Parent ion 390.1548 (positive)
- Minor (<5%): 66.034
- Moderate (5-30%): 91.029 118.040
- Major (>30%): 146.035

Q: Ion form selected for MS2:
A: [M+H]+
Q: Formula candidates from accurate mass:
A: C17H24FNO8 (-2.8 ppm), C19H18F3N5O (+3.0 ppm), C15H24ClF4N3O2 (-4.6 ppm); 102 CHNOPSFCl formulas within 10 ppm
Q: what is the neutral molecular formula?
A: C19H18F3N5O
Q: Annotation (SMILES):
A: O=C(c1cnn2cccnc12)N1CCN(Cc2cccc(C(F)(F)F)c2)CC1
Q: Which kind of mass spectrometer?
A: Bruker timsTOF Pro 2
Q: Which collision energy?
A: 60 eV
Q: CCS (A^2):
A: 192.7
